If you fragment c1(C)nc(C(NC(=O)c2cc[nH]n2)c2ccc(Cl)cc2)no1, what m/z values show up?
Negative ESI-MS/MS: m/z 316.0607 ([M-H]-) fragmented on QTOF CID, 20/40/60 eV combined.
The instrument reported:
83.0250 | 95 (C3H3N2O-),
85.0410 | 2 (C3H5N2O-),
92.0258 | 4 (C4H2N3-),
110.0358 | 100 (C4H4N3O-),
179.0539 | 5,
205.0172 | 22 (C10H6ClN2O-),
222.0443 | 4 (C10H9ClN3O-),
232.0287 | 58 (C11H7ClN3O-),
256.0414 | 8 (C12H7ClN5-)
